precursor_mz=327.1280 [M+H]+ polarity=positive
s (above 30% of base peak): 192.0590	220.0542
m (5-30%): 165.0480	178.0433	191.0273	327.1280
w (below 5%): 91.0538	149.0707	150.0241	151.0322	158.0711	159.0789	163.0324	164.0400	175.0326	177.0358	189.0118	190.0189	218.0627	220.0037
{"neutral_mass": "326.1201", "formula": "C17H18N4OS", "smiles": "CN(C)c1ccnc2sc(C(=O)NCc3ccccc3)c(N)c12", "instrument": "Orbitrap ID-X", "collision_energy": "45% (normalized)"}
